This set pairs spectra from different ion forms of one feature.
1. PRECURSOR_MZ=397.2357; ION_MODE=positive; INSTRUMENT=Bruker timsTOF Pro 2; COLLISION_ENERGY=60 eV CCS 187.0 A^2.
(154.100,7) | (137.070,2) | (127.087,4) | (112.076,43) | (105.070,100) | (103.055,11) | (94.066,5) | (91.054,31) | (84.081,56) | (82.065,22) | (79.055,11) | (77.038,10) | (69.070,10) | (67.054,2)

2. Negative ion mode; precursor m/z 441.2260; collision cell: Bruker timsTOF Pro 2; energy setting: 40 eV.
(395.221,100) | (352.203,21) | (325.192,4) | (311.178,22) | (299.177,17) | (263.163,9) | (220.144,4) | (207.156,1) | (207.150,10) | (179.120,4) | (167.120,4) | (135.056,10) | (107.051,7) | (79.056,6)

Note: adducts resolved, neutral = 396.2284 from 397.2357 as [M+H]+; 396.2278 from 441.2260 as [M+HCOO]-.
Q: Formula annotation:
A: C21H28N6O2
Q: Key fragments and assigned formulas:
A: from the [M+H]+ precursor, 112.076 C6H10NO+, 105.070 C8H9+, 91.054 C7H7+, 84.081 C5H10N+, 82.065 C5H8N+
Q: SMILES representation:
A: O=C(NC1CCN(C(=O)CCc2ccccc2)CC1)C1CCc2nnnn2CC1
